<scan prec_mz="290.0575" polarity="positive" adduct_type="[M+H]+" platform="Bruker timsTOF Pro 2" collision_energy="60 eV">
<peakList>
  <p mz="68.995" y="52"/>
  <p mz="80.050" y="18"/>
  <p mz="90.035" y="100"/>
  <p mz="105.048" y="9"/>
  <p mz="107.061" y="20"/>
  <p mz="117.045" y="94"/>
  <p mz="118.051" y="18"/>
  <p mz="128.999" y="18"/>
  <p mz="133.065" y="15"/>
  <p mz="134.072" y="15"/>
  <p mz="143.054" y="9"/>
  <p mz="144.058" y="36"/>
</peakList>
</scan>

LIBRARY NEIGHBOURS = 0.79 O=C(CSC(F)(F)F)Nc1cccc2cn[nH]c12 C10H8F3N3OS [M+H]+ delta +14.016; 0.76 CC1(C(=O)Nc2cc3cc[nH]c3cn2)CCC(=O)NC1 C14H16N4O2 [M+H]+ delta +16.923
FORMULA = C11H10F3N3OS
FRAGMENTS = 128.999 C3H4F3S+; 117.045 C7H5N2+; 68.995 CF3+
NAME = N-(1H-indazol-7-yl)-2-[(trifluoromethyl)sulfanyl]propanamide
SMILES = N(C(=O)C(C)SC(F)(F)F)c1cccc2cn[nH]c12
